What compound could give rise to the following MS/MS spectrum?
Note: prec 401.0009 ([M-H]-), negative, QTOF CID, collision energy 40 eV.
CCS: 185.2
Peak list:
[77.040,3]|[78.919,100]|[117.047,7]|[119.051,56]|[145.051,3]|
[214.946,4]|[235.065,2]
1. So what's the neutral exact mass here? 402.0076
2. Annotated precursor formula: C15H10BrN6O3-
3. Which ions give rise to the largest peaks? 214.946 C6H4BrN2O2-, 78.919 Br-, 77.040 C6H5-
4. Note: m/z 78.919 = Br-
5. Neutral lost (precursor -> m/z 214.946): C9H6N4O
6. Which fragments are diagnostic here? 78.919 = bromide
7. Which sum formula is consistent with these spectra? C15H11BrN6O3
8. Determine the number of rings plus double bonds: 13
9. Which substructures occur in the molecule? amide; nitro; benzene ring; aryl bromide
10. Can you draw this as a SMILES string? O=C(Cn1nnc(-c2ccccc2)n1)Nc1ccc([N+](=O)[O-])cc1Br
